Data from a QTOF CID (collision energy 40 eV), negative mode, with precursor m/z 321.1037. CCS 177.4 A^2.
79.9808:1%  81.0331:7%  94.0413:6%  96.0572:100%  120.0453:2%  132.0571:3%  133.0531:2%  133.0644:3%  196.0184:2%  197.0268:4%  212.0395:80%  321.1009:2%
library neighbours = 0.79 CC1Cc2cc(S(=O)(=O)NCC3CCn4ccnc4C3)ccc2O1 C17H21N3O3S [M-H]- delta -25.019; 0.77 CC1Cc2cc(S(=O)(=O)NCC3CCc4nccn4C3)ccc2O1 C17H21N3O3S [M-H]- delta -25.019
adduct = [M-H]-
formula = C14H18N4O3S
precursor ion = C14H17N4O3S-
smiles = CC1Cc2cc(S(=O)(=O)NCCc3ncnn3C)ccc2O1
